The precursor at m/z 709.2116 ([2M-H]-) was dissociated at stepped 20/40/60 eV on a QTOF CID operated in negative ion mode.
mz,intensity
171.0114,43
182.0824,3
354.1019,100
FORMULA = C16H21NO6S
FRAGMENTS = 354.1019 C16H20NO6S-; 182.0824 C9H12NO3-; 171.0114 C7H7O3S-
SMILES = COc1ccc(S(=O)(=O)CC(C)C(=O)N2CCC(C(=O)O)C2)cc1
